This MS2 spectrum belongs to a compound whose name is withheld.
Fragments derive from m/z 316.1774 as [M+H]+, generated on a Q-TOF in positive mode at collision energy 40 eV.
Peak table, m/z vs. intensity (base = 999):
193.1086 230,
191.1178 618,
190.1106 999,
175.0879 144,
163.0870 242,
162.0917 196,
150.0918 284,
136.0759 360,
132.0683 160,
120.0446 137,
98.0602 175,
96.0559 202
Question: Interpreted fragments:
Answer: 191.1178 C11H15N2O+, 190.1106 C9H12N5+, 163.0870 C9H11N2O+, 150.0918 C9H12NO+, 136.0759 C8H10NO+
Question: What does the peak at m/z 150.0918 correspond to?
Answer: C9H12NO+
Question: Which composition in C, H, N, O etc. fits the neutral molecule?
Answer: C16H21N5O2
Question: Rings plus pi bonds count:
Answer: 9
Question: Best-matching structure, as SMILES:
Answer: COc1ccccc1N1CCN(C(=O)C(C)n2cncn2)CC1
